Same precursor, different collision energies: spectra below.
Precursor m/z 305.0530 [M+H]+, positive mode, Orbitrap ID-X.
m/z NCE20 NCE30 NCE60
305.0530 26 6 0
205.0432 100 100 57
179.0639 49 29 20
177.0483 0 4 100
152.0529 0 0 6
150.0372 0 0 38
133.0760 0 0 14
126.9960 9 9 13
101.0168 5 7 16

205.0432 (C10H9N2OS+) dominates at low energy and 177.0483 (C9H9N2S+) at high energy.
Q: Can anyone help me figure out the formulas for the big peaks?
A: 205.0432 C10H9N2OS+; 179.0639 C9H11N2S+; 177.0483 C9H9N2S+; 126.9960 C4H3N2OS+; 101.0168 C3H5N2S+
Q: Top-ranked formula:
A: C13H12N4OS2
Q: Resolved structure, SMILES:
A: Cc1cc(C)c2c(N)c(C(=O)Nc3nccs3)sc2n1
